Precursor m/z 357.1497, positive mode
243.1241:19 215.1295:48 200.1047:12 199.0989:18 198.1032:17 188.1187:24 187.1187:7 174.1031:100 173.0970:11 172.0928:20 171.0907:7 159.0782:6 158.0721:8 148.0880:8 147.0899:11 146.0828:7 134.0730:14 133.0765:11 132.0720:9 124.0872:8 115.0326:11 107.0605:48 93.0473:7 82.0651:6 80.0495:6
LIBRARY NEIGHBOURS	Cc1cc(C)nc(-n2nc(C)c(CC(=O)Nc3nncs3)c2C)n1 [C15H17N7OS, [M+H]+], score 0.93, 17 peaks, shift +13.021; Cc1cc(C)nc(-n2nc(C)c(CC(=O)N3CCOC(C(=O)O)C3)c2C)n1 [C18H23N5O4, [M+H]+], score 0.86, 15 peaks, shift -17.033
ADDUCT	[M+H]+
FORMULA	C17H20N6OS
FRAGMENTS	243.1241 C13H15N4O+; 215.1295 C12H15N4+; 199.0989 C11H11N4+; 198.1032 C12H12N3+; 107.0605 C6H7N2+
SMILES	Cc1cc(C)nc(-n2nc(C)c(CC(=O)Nc3nc(C)cs3)c2C)n1
NAME	2-[1-(4,6-dimethylpyrimidin-2-yl)-3,5-dimethyl-1H-pyrazol-4-yl]-N-(4-methyl-1,3-thiazol-2-yl)acetamide
INSTRUMENT	Bruker timsTOF Pro 2
COLLISION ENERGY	60 eV
CCS	192.2
